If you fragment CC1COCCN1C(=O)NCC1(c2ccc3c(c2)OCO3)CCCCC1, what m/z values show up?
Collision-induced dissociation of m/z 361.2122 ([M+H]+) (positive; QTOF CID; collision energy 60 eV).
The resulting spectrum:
strong (>30%): 135.045 [C8H7O2+]
medium (5-30%): 70.029 [C3H4NO+] 72.044 [C3H6NO+] 77.039 [C6H5+] 79.054 [C6H7+] 102.092 [C5H12NO+] 105.034 [C7H5O+]
weak (<5%): 84.081 [C5H10N+] 95.086 [C7H11+]
Ion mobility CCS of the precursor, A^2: 185.5
